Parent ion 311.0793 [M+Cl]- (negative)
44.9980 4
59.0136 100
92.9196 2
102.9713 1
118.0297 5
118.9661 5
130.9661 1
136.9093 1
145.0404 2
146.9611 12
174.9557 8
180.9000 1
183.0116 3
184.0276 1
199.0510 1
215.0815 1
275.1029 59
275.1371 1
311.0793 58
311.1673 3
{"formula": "C14H16N2O4", "rdbe": "8", "smiles": "CC(=O)N(O)C1c2cc(C#N)ccc2OC(C)(C)C1O", "instrument": "Orbitrap ID-X, MSn scans merged into one pseudo-MS2", "collision_energy": "stepped or merged NCE 15/20/30/40/60"}
